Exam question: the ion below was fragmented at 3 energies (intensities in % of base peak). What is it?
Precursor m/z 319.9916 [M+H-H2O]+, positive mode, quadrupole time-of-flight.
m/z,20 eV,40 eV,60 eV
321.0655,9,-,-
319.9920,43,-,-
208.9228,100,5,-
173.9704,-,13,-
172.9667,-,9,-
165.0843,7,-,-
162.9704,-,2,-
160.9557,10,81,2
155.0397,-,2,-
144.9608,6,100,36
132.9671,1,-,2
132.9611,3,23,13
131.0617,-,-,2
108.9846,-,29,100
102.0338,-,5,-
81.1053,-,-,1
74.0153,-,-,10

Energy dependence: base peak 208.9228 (C6H3Cl2O2S+) at low CE -> 108.9846 (C6H2Cl+) at high CE.
Q: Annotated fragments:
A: 208.9228 C6H3Cl2O2S+, 144.9608 C6H3Cl2+, 108.9846 C6H2Cl+, 74.0153 C6H2+
Q: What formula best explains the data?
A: C12H13Cl2NO4S
Q: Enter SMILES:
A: O=C(O)C1CCC(NS(=O)(=O)c2c(Cl)cccc2Cl)C1
